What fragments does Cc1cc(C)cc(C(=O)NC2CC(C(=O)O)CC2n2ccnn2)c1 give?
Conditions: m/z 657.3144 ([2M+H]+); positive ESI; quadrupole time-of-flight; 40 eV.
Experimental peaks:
m/z | Intensität | Zuordnung
:--- | :--- | :---
80.050 | 0.04 | C5H6N+
128.071 | 0.03 | C6H10NO2+
133.066 | 0.75 | C9H9O+
152.071 | 0.03 | 
179.092 | 0.07 | C8H11N4O+
301.155 | 0.17 | 
329.160 | 1.00 | C17H21N4O3+
Collision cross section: 249.6
